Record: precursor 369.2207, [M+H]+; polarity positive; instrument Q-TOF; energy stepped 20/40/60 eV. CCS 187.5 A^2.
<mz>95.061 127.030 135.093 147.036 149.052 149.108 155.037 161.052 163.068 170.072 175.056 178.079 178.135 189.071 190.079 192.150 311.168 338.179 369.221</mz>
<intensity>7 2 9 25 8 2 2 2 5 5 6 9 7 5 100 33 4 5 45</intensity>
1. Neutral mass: 368.2125
2. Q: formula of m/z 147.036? C8H4FN2+
3. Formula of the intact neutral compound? C20H25FN6
4. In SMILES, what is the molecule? CN(CC1CCCN(C)C1c1cnn(C)c1)c1ncnc2c(F)cccc12
